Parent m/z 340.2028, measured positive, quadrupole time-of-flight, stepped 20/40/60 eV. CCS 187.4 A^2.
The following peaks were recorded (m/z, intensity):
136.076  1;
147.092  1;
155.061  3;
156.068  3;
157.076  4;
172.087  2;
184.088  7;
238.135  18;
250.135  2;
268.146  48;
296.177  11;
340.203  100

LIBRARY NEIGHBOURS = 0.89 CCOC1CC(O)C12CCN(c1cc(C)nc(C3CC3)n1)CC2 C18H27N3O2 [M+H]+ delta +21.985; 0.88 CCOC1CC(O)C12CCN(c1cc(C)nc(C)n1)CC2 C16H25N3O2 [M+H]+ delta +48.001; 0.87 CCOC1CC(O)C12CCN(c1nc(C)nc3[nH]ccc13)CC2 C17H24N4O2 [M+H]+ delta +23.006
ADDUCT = [M+H]+
CANDIDATE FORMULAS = C13H25N9S (+0.5 ppm), C20H25N3O2 (+2.5 ppm), C25H25N (-9.4 ppm); 29 CHNOPSFCl formulas within 10 ppm
FORMULA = C20H25N3O2
NAME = 3-ethoxy-7-(2-phenylpyrimidin-4-yl)-7-azaspiro[3.5]nonan-1-ol
SMILES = CCOC1CC(O)C12CCN(c1ccnc(-c3ccccc3)n1)CC2
